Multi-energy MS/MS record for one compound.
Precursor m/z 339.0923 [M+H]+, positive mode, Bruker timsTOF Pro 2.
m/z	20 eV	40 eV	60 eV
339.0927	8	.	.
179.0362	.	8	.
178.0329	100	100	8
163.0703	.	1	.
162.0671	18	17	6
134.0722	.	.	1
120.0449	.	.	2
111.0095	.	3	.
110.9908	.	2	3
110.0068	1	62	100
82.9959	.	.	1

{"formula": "C17H14N4O2S", "smiles": "Cc1oc(-c2cccs2)nc1COc1ccccc1-c1nnc[nH]1", "name": "3-(2-{[5-methyl-2-(thiophen-2-yl)-1,3-oxazol-4-yl]methoxy}phenyl)-4H-1,2,4-triazole"}
